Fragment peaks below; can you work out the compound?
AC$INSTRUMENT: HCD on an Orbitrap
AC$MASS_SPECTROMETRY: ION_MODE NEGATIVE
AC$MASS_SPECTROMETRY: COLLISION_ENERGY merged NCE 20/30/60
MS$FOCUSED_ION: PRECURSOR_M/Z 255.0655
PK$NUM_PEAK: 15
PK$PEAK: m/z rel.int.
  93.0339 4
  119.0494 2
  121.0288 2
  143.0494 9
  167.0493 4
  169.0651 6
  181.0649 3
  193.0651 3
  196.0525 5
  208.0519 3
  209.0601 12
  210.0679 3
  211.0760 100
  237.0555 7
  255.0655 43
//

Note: [M-H]- assumed; M = 255.0655 + 1.0073 = 256.0728 Da.
How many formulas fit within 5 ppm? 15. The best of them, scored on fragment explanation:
C15H12O4 -3.1 ppm, 100%
C6H14FN4O4P -3.5 ppm, 100%
C7H14ClFN4O3 -4.2 ppm, 96%
Tie-break: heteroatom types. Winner C15H12O4 (-3.1 ppm, RDBE 10); runner-up C6H14FN4O4P needs more element kinds.
My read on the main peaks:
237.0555 C15H9O3-, loss of water (H2O)
211.0760 C14H11O2-, loss of carbon dioxide (CO2)
209.0601 C14H9O2-, loss of formic acid (or H2O + CO) (CH2O2)
196.0525 C13H8O2-, loss of C2H3O2
93.0339 C6H5O-, loss of C9H6O3
Top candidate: Hydrangenol, C15H12O4, SMILES c1ccc2c(c1O)C(=O)OC(c1ccc(O)cc1)C2
